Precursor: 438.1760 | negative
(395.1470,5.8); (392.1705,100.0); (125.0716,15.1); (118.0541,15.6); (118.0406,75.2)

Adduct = [M+HCOO]-
Neutral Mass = 393.1801
Formula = C21H23N5O3
Precursor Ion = C22H24N5O5-
Fragments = 392.1705 C21H22N5O3-, 125.0716 C6H9N2O-, 118.0406 C6H4N3-
Neutral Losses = CH2O2 (formic acid from the adduct) to 392.1705
Smiles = COc1ccccc1CC(=O)N1CCC(NC(=O)c2cn3cccnc3n2)CC1
Instrument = Bruker timsTOF Pro 2
Collision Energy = 20/40/60 eV combined
Ccs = 208.6
